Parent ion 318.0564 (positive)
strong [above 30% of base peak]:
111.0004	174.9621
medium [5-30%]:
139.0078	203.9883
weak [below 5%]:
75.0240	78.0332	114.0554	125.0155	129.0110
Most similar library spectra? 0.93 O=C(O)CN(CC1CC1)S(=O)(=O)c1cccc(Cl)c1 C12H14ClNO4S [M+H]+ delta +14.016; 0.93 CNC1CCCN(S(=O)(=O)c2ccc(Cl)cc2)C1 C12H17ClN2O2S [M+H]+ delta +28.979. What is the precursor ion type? [M+H]+. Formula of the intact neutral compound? C13H16ClNO4S. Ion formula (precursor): C13H17ClNO4S+. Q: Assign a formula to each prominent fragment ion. 203.9883 C7H7ClNO2S+; 174.9621 C6H4ClO2S+; 114.0554 C5H8NO2+; 111.0004 C6H4Cl+. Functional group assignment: carboxylic acid; sulfonamide; benzene ring; pyrrolidine; aryl chloride. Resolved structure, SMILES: CCC1C(C(=O)O)CCN1S(=O)(=O)c1cccc(Cl)c1. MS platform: Bruker timsTOF Pro 2. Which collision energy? 40 eV. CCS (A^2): 164.3.
